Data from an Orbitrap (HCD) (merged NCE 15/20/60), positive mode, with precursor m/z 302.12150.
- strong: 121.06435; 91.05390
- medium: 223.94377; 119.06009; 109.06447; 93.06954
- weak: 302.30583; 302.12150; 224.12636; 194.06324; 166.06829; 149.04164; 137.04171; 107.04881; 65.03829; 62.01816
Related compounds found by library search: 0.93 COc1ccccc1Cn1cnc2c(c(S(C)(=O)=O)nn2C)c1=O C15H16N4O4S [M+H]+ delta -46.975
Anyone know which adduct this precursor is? [M+H]+
MolecularFormula: C17H19NO2S
Identify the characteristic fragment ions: 91.05390 = benzyl/tropylium
Molecule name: N-(2-methoxybenzyl)-2-[(4-methylphenyl)sulfanyl]acetamide
Output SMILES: COc1ccccc1CNC(=O)CSc1ccc(C)cc1
